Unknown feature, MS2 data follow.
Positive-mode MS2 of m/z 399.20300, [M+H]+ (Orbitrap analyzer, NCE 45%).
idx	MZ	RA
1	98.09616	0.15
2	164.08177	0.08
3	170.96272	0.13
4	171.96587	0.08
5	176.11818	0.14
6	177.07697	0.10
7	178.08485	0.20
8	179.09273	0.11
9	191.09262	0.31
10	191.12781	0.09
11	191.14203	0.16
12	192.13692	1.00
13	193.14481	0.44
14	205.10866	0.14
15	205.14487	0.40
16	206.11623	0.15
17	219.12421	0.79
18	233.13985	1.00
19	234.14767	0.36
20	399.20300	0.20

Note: [M+H]+ assumed; M = 399.20300 - 1.0073 = 398.1957 Da.
Got 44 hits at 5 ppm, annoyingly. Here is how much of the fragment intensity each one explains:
C21H26N4O4 +0.8 ppm, 96%
C14H26N10O2S -0.9 ppm, 95%
C18H27FN4O5 -2.1 ppm, 96%
C16H27ClN8O2 +2.9 ppm, 95%
C15H27N8O3P +3.4 ppm, 95%
Result: C21H26N4O4 (+0.8 ppm, RDBE 11). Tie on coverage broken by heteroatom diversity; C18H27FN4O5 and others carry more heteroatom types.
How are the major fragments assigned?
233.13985 C12H17N4O+, loss of C9H10O3
219.12421 C11H15N4O+, loss of C10H12O3
205.14487 C11H17N4+, loss of C10H10O4
193.14481 C10H17N4+, loss of C11H10O4
192.13692 C10H16N4+, loss of C11H11O4
191.09262 C9H11N4O+, loss of C12H16O3
178.08485 C8H10N4O+, loss of C13H17O3
Annotated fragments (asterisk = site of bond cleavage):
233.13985 *CC(=O)Nc1cc(N2CCC(C)CC2)ncn1
219.12421 *C(=O)Nc1cc(N2CCC(C)CC2)ncn1
193.14481 *Nc1cc(N2CCC(C)CC2)ncn1
192.13692 *Nc1cc(N2CCC(C)CC2)ncn1
Final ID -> COc1cc(C(C)=O)ccc1OCC(=O)Nc1cc(N2CCC(C)CC2)ncn1 | C21H26N4O4
